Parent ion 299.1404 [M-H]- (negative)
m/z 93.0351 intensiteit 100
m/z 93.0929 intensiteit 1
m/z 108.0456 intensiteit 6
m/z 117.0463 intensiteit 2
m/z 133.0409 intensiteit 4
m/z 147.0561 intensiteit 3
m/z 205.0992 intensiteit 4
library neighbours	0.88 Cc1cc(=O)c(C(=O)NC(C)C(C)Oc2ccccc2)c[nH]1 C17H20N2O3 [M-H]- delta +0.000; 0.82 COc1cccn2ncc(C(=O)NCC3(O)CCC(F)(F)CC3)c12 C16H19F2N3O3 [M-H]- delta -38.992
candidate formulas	C9H22ClFN6O2 (0.0 ppm), C17H20N2O3 (+0.9 ppm), C10H26ClN4O2P (-1.7 ppm), C10H17FN8O2 (+6.1 ppm); 33 CHNOPSFCl formulas within 10 ppm
formula	C17H20N2O3
precursor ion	C17H19N2O3-
fragments	205.0992 C11H13N2O2-, 147.0561 C8H7N2O-, 133.0409 C7H5N2O-, 108.0456 C6H6NO-, 93.0351 C6H5O-
smiles	N(CC(CC)Oc1ccccc1)C(=O)c1c[nH]c(C)cc1=O
instrument	Bruker timsTOF Pro 2
collision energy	40 eV
ccs	177.9
